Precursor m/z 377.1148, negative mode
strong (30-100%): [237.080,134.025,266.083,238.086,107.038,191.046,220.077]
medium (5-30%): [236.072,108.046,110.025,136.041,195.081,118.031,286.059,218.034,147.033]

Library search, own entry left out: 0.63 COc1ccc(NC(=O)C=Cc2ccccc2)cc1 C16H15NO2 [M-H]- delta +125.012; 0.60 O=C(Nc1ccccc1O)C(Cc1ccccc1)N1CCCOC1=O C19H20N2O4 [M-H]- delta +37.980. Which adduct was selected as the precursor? [M-H]-. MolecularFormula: C21H18N2O5. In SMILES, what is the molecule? O=C(NC(Cc1ccccc1)C(=O)Nc1ccc2c(c1)OCO2)c1ccco1. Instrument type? Bruker timsTOF Pro 2. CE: 40 eV. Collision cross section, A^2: 191.8.
